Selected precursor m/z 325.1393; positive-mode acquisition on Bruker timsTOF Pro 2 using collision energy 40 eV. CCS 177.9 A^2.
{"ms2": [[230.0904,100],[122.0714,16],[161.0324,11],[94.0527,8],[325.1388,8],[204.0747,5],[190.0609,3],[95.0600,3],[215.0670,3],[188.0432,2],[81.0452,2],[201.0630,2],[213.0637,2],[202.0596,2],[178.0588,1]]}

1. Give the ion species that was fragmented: [M+H]+
2. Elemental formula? C14H15F3N6
3. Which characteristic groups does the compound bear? aniline nitrogen; piperazine; pyrimidine; trifluoromethyl
4. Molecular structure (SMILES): FC(F)(F)c1cc(C)nc(N2CCN(c3ccnnc3)CC2)n1
